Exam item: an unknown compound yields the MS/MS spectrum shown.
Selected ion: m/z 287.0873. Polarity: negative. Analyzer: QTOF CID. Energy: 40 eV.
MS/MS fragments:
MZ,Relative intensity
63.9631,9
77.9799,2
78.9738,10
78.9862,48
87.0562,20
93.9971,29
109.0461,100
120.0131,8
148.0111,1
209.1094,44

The [M-H]- assignment implies a neutral mass of 287.0873 + 1.0073 = 288.0946 Da.
Against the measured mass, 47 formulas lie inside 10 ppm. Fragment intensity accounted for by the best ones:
C12H17FN2O3S +0.6 ppm, 100%
C15H16N2O2S +4.6 ppm, 63%
C8H16F3N4O2P -6.0 ppm, 93%
C7H20N4O4S2 +6.9 ppm, 63%
C10H14F2N6S -8.0 ppm, 65%
Unlike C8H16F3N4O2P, C12H17FN2O3S can explain m/z 63.9631, namely as O2S-.
Chosen: C12H17FN2O3S. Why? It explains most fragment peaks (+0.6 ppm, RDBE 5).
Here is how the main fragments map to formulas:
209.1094 C11H14FN2O-, loss of CH2O2S
109.0461 C7H6F-, loss of C5H10N2O3S
93.9971 CH4NO2S-, loss of C11H12FNO
87.0562 C3H7N2O-, loss of C9H9FO2S
78.9862 CH3O2S-, loss of C11H13FN2O
For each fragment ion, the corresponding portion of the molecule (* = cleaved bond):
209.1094 *NC(C)C(=O)NCCc1ccc(F)cc1
109.0461 *Cc1ccc(F)cc1
93.9971 *NS(C)(=O)=O
87.0562 *NC(=O)C(C)N*
The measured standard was N-[2-(4-fluorophenyl)ethyl]-2-methanesulfonamidopropanamide (C12H17FN2O3S), SMILES CC(NS(C)(=O)=O)C(=O)NCCc1ccc(F)cc1.
